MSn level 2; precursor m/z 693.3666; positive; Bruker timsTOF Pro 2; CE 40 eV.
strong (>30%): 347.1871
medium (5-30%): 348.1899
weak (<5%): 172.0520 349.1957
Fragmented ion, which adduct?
[2M+H]+
Mass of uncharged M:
346.1794
Give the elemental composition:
C21H22N4O
What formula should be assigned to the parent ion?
C42H45N8O2+
Annotated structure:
Cc1ccccc1C1CCN(C(=O)c2cccc(-n3cncn3)c2)CC1
